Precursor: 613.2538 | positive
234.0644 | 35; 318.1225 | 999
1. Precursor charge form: [2M+Na]+
2. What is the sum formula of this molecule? C17H17N3O2
3. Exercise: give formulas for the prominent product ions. 234.0644 C12H9N3NaO+
4. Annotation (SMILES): O=C(c1ccnc(-c2ccccc2)n1)N1CCC12CCOC2
5. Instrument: Bruker timsTOF Pro 2
6. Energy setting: stepped 20/40/60 eV
7. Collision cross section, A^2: 239.1
